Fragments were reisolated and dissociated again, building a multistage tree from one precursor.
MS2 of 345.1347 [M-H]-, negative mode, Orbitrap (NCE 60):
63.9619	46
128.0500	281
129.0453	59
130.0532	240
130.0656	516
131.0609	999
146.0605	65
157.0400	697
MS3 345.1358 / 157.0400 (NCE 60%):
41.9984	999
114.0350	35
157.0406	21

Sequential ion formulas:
C20H17N4O2-, minus C11H12N2O gives C9H5N2O-
1. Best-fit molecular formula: C20H18N4O2
2. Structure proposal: CNC(=O)c1cc2cc(NC(=O)Cc3c[nH]c4ccccc34)ccc2[nH]1
